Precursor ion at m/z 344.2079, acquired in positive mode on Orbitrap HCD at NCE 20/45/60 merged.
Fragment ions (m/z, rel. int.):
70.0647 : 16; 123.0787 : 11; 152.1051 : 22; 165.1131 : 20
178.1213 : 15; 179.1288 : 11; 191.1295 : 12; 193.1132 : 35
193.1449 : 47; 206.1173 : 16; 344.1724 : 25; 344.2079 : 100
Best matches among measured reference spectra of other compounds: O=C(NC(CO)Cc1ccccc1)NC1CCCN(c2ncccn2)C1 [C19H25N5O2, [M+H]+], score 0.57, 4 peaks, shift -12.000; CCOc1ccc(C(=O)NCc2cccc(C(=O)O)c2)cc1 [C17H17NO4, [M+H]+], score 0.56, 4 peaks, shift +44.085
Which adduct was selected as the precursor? [M+H]+
Exact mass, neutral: 343.2008
Formulas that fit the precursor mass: C14H30FNO7 (0.0 ppm), C18H25N5O2 (-0.6 ppm), C15H29ClF3N3 (+1.2 ppm), C13H26ClN9 (+1.9 ppm), C17H29NO6 (+3.3 ppm); 14 CHNOPSFCl formulas within 5 ppm
Which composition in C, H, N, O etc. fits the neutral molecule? C18H25N5O2
Annotate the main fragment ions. 193.1449 C10H17N4+, 165.1131 C8H13N4+, 152.1051 C7H12N4+
Neutral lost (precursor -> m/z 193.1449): C8H9NO2
Report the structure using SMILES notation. Cc1noc(C)c1CCC(=O)N1CCC(c2nc(C3CC3)n[nH]2)CC1
Compound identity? 1-[4-(5-CYCLOPROPYL-4H-1,2,4-TRIAZOL-3-YL)PIPERIDIN-1-YL]-3-(3,5-DIMETHYL-1,2-OXAZOL-4-YL)PROPAN-1-ONE
